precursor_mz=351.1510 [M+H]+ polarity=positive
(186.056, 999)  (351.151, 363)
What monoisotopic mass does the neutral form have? 350.1431. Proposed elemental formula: C21H19FN2O2. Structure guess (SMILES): C1(N(Cc2cccc(F)c2)C(=O)c2cn(C)c(=O)c3ccccc23)CC1. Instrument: Bruker timsTOF Pro 2. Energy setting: 20 eV. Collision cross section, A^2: 181.3.
